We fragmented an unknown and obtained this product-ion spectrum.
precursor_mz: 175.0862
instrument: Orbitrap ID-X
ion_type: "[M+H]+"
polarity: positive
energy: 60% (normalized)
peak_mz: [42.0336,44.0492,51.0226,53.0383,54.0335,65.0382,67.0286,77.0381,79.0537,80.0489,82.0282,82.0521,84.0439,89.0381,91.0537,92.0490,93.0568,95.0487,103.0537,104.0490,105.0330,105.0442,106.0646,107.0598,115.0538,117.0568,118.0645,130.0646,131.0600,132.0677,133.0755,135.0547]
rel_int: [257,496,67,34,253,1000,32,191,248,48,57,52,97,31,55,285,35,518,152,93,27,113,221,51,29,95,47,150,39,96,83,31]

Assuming [M+H]+, subtracting the adduct gives 175.0862 - 1.0073 = 174.0789 Da for the neutral.
Which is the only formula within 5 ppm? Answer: C10H10N2O (-2.2 ppm, RDBE 7).
Diagnostic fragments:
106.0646 C7H8N+, loss of C3H3NO
92.0490 C6H6N+, loss of C4H5NO
79.0537 C6H7+, loss of C4H4N2O
77.0381 C6H5+, loss of C4H6N2O; phenyl
54.0335 C3H4N+, loss of C7H7NO
44.0492 C2H6N+, loss of C8H5NO
42.0336 C2H4N+, loss of C8H7NO
Origin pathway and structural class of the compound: Alkaloids; Anthranilic acid alkaloids; Quinazoline alkaloids
It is edaravone, C10H10N2O; SMILES string CC1=NN(c2ccccc2)C(=O)C1.
Be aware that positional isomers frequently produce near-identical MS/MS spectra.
